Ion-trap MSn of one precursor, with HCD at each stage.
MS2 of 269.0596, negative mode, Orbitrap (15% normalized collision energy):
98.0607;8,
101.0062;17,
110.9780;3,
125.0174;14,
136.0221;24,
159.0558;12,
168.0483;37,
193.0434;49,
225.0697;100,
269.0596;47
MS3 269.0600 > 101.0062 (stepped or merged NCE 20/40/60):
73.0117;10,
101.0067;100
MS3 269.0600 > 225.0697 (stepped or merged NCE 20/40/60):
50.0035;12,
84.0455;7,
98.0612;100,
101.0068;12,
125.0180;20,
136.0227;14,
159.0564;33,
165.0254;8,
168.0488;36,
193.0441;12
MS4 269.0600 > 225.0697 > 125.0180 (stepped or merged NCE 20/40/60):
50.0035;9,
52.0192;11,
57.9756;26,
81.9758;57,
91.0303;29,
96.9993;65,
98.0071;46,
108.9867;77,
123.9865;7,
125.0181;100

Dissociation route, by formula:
C11H13N2O4S- -(CO2)-> C10H13N2O2S- -(C5H8O2)-> C5H5N2S-
Question: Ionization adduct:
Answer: [M-H]-
Question: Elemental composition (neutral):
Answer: C11H14N2O4S
Question: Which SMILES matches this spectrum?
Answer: COc1nscc1CN(C)C(=O)C1(C(=O)O)CC1
